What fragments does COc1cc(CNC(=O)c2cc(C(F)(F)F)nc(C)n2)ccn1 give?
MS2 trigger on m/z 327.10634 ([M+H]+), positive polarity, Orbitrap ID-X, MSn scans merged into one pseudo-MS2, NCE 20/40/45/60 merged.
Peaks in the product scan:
Mass	I(rel)	Annotation
63.02284	34.4	C5H3+
80.04938	8.1	C5H6N+
123.05521	9.1	C6H7N2O+
123.06776	14.3
151.05011	27.1	C7H7N2O2+
163.04766	16.5	C6H6F3N2+
165.06581	100.0	C8H9N2O2+
327.10610	76.7	C14H14F3N4O2+
